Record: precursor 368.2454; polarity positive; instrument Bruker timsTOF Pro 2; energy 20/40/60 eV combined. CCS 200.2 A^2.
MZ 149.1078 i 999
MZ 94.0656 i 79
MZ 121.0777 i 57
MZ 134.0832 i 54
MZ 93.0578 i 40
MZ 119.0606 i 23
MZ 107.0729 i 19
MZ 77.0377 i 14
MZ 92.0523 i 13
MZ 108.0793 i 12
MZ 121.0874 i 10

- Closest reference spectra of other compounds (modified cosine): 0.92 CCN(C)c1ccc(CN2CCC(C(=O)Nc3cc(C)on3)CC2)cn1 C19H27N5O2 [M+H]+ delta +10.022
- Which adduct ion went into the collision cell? [M+H]+
- Computed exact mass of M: 367.2372
- What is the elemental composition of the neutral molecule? C21H29N5O
- Annotated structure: CCN(C)c1ccc(CN2CCC(C(=O)Nc3ccc(C)cn3)CC2)cn1
